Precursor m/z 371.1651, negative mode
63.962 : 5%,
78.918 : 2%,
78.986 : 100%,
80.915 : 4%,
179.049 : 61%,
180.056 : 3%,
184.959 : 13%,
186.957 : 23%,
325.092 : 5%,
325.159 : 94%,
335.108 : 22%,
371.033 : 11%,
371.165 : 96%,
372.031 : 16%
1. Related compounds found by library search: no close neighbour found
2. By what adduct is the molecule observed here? [M+HCOO]-
3. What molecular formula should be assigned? C16H26N2O3S
4. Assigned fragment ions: 325.159 C16H25N2O3S-; 179.049 C5H11N2O3S-; 78.986 CH3O2S-; 63.962 O2S-
5. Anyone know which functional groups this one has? sulfone; urea; benzene ring
6. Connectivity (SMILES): Cc1cc(C)cc(CC(C)NC(=O)NCCCS(C)(=O)=O)c1
7. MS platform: Bruker timsTOF Pro 2
8. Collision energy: stepped 20/40/60 eV
9. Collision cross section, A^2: 188.3
